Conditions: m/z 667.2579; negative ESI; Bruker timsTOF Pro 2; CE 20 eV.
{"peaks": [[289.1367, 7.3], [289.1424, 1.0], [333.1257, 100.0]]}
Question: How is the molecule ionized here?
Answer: [2M-H]-
Question: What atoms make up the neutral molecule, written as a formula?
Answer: C17H19FN2O4
